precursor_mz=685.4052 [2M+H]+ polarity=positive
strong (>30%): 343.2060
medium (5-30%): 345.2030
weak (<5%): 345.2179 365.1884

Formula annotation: C17H30N2O3S
Precursor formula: C34H61N4O6S2+
Which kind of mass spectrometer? Bruker timsTOF Pro 2
Energy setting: 20 eV
Collision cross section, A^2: 268.9
